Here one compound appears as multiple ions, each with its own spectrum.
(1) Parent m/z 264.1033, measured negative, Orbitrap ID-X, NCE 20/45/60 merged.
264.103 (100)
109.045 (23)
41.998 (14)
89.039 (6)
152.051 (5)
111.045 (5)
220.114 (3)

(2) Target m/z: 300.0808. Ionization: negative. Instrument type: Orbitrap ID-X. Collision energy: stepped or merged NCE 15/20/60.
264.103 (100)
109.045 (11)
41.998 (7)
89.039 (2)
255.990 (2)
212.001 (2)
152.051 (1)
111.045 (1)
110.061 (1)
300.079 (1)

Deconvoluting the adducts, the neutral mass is 265.1106 from 264.1033 as [M-H]-, 265.1114 from 300.0808 as [M+Cl]-.
Question: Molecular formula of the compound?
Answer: C14H16FNO3
Question: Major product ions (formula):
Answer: from the [M-H]- precursor, 111.045 C6H7O2-, 109.045 C7H6F-, 89.039 C7H5-, 41.998 CNO-
Question: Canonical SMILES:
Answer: Cc1ccc(F)cc1C(=O)NC1CCC(C(=O)O)C1
